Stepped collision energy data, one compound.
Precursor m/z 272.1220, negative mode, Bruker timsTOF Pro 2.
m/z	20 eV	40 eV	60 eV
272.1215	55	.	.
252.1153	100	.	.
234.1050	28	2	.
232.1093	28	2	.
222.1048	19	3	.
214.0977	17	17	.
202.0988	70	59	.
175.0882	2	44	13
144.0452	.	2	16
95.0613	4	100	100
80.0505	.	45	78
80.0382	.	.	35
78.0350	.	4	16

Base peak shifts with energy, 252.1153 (C12H15FN3O2-) first, then 95.0613 (C5H7N2-) at the top of the ramp.
{"adduct": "[M-H]-", "fragments": "252.1153 C12H15FN3O2-, 234.1050 C12H13FN3O-, 232.1093 C12H14N3O2-, 222.1048 C11H13FN3O-, 214.0977 C12H12N3O-, 202.0988 C11H12N3O-, 175.0882 C10H11N2O-, 95.0613 C5H7N2-", "formula": "C12H17F2N3O2", "smiles": "CCc1cc(C(=O)N2CCC(F)(F)C(CO)C2)[nH]n1"}
